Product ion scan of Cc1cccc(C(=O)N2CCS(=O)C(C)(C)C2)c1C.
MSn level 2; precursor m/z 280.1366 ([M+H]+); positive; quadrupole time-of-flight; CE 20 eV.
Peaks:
[
pic 280.1370 intensité 24
pic 204.1392 intensité 10
pic 133.0655 intensité 100
pic 130.0690 intensité 7
pic 105.0703 intensité 4
]
